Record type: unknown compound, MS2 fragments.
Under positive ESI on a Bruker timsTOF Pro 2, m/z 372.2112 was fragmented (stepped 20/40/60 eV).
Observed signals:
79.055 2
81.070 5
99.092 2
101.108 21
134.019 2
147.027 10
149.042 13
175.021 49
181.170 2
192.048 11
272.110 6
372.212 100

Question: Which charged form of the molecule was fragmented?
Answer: [M+H]+
Question: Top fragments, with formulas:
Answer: 175.021 C10H7OS+; 149.042 C9H9S+; 101.108 C5H13N2+
Question: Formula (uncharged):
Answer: C21H29N3OS
Question: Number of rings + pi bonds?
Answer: 9
Question: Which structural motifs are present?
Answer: amide, tertiary amine, benzene ring, piperazine, thiophene
Question: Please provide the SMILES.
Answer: Cc1cccc2cc(C(=O)NC3CCC(N4CCN(C)CC4)CC3)sc12
